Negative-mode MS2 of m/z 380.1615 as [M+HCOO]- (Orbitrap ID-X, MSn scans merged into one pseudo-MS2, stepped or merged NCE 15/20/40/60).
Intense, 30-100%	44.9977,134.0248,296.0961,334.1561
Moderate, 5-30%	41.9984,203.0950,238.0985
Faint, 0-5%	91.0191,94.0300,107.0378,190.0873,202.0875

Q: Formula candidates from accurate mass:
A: C20H21N3O2 (-0.2 ppm), C13H26F4NO2P (-1.3 ppm), C12H25N5O4S (+1.7 ppm), C13H21N9S (-2.3 ppm); 19 CHNOPSFCl formulas within 5 ppm
Q: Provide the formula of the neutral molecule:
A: C20H21N3O2
Q: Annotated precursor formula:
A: C21H22N3O4-
Q: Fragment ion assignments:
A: 334.1561 C20H20N3O2-; 134.0248 C7H4NO2-; 41.9984 CNO-
Q: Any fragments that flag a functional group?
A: 41.9984 = cyanate
Q: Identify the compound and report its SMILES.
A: O=C(Nc1cccc(OCc2cn3ccccc3n2)c1)C1CCCC1
